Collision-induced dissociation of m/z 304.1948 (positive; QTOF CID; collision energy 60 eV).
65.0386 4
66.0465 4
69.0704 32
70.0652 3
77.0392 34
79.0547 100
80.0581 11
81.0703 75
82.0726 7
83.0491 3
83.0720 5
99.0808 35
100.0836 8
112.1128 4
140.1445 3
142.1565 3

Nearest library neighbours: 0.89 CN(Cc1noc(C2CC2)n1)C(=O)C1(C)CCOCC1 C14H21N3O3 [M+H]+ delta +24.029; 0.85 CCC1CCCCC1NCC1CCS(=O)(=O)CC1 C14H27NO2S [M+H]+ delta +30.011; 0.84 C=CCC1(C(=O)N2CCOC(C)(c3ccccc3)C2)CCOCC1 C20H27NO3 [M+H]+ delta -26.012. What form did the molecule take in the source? [M+H]+. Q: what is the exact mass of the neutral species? 303.1868. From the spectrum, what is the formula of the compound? C15H29NO3S. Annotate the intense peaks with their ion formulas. 99.0808 C6H11O+; 81.0703 C6H9+; 79.0547 C6H7+; 69.0704 C5H9+; 65.0386 C5H5+. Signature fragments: 70.0652 = pyrrolinium (proline/pyrrolidine immonium). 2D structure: CCC(CC)C1CCN(S(=O)(=O)CC2CCOCC2)C1. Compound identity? 1-[(oxan-4-yl)methanesulfonyl]-3-(pentan-3-yl)pyrrolidine.
